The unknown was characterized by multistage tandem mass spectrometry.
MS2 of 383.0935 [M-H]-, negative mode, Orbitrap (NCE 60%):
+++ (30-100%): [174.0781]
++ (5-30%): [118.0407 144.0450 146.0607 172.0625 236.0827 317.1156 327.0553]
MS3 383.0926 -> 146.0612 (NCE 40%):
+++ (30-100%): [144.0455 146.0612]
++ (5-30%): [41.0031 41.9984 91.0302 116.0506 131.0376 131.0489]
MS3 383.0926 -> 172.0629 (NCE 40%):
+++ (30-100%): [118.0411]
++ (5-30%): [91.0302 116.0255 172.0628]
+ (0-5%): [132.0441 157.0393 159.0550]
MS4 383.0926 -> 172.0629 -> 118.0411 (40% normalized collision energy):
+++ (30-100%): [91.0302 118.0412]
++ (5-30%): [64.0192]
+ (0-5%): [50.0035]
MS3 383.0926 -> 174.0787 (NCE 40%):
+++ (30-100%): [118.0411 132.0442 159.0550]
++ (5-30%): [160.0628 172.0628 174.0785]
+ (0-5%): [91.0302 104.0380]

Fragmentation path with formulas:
C17H15N6O3S- -(C8H7N5O2S)-> C9H8NO-
C17H15N6O3S- -(C9H9NO3S)-> C8H6N5- -(C2H2N2)-> C6H4N3-
C17H15N6O3S- -(C9H7NO3S)-> C8H8N5-
{"formula": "C17H16N6O3S", "smiles": "Cn1cnnc1-c1cncc(NS(=O)(=O)c2ccc3c(c2)CCC(=O)N3)c1"}
